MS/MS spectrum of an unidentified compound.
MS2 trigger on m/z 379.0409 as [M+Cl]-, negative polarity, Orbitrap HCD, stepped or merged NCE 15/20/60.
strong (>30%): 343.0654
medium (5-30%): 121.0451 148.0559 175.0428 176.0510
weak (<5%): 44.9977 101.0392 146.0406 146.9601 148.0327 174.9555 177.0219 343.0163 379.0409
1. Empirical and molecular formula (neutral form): C18H14ClFN2O2
2. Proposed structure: Cc1c(Cl)cccc1NC(=O)Cc1cc(-c2ccc(F)cc2)on1
